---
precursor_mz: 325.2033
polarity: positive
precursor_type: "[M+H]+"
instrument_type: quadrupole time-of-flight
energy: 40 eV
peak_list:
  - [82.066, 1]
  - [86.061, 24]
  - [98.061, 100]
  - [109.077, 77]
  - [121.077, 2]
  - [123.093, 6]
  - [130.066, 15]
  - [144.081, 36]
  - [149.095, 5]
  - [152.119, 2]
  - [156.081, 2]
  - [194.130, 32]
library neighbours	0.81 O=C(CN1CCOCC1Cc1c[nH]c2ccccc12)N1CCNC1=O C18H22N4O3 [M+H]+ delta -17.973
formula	C19H24N4O
fragments	194.130 C10H16N3O+; 144.081 C10H10N+; 130.066 C9H8N+; 123.093 C7H11N2+; 109.077 C6H9N2+; 98.061 C5H8NO+; 86.061 C4H8NO+
diagnostic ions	130.066 = indolylmethyl (quinolinium)
smiles	Cn1nccc1CCN1CCOCC1Cc1c[nH]c2ccccc12
name	3-({4-[2-(1-methyl-1H-pyrazol-5-yl)ethyl]morpholin-3-yl}methyl)-1H-indole
